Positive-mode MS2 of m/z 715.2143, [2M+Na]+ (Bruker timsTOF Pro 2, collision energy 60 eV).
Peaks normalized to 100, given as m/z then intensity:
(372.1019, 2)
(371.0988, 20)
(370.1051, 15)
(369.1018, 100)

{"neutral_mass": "346.1118", "formula": "C15H23ClN2O3S"}
